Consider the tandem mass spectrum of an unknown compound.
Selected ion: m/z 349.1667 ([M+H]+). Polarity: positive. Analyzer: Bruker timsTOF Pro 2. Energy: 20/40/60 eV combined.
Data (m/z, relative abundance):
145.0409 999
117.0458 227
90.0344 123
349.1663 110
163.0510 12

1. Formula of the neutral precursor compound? C20H20N4O2
2. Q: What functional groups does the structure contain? amide, lactam, benzene ring, pyrazole
3. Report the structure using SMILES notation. CCN(C(=O)c1cccc2cn[nH]c12)C1CCN(c2ccccc2)C1=O
